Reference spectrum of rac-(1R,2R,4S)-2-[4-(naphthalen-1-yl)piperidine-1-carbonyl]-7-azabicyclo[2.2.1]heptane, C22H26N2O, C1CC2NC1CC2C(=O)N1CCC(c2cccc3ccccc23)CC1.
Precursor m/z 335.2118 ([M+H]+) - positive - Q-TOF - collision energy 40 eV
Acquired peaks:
124.076 <100> 80.050 <43> 81.071 <20> 212.144 <17> 84.081 <7> 96.081 <6> 68.050 <4> 82.066 <2> 79.055 <2>
CCS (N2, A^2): 193.1
